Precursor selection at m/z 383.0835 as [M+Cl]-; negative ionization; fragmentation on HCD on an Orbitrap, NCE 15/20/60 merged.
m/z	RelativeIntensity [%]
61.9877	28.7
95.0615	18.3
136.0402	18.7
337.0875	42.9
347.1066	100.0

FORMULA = C17H20N2O4S
SMILES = CNS(=O)(=O)c1cc(C(=O)N2CCC(c3ccccc3C)C2)co1
